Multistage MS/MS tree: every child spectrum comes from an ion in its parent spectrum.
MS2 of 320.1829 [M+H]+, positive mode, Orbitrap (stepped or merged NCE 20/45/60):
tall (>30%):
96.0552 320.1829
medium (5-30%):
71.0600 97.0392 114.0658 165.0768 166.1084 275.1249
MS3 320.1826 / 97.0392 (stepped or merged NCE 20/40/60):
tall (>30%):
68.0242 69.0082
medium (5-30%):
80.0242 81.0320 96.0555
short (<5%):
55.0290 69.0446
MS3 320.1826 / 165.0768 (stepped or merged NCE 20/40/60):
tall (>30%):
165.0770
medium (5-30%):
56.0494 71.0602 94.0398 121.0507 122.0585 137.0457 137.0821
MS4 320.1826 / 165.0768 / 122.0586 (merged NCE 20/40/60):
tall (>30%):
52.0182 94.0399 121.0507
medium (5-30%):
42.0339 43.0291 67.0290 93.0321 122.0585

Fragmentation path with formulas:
C14H22N7O2+, minus C10H17N5O gives C4H5N2O+
C14H22N7O2+, minus C7H13N3O gives C7H9N4O+, minus C2H3O gives C5H6N4+
FORMULA	C14H21N7O2
SMILES	CCCOc1ccc(Oc2nc(NCC)nc(N(C)C)n2)nn1
NAME	4-N-ethyl-2-N,2-N-dimethyl-6-(6-propoxypyridazin-3-yl)oxy-1,3,5-triazine-2,4-diamine
